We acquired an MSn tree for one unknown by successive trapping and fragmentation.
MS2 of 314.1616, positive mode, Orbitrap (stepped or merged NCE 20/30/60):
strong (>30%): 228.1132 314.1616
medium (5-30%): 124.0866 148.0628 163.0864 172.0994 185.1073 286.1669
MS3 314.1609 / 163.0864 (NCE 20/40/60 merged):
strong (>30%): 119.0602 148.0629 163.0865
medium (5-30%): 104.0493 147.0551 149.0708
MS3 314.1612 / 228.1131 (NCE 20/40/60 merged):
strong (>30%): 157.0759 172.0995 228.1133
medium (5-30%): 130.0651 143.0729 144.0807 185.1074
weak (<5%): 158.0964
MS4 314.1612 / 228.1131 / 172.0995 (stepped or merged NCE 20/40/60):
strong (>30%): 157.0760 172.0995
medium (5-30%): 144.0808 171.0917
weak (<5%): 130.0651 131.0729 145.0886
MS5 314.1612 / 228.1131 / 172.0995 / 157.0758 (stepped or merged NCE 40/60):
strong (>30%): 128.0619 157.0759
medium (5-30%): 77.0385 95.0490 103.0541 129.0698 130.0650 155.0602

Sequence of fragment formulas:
C16H20N5O2+, minus C7H9N3O gives C9H11N2O+
C16H20N5O2+, minus C3H6N2O gives C13H14N3O+, minus C2H2NO gives C11H12N2+, minus CH3 gives C10H9N2+
Adduct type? [M+H]+
Composition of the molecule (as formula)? C16H19N5O2
What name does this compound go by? N-{2-[4-(1-methyl-1H-pyrazol-5-yl)phenyl]ethyl}-2-oxoimidazolidine-1-carboxamide
Structure, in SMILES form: Cn1nccc1-c1ccc(CCNC(=O)N2CCNC2=O)cc1
